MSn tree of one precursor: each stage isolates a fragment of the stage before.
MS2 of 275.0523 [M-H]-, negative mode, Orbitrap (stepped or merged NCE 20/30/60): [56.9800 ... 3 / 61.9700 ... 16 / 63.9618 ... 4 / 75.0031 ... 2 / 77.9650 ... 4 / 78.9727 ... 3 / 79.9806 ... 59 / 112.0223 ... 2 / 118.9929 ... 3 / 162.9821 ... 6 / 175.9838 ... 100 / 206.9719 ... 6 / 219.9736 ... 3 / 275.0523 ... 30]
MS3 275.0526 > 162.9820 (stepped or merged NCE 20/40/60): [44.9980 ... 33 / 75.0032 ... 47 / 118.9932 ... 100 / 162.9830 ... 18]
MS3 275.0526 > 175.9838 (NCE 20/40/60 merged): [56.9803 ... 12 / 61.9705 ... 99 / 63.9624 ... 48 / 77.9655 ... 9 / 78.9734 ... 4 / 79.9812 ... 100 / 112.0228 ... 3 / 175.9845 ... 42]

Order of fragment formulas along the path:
C10H15N2O3S2- -(C5H9NO)-> C5H6NO2S2-
- Empirical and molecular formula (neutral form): C10H16N2O3S2
- Structure, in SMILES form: CCC(C)NC(=O)c1cc(S(N)(=O)=O)c(C)s1
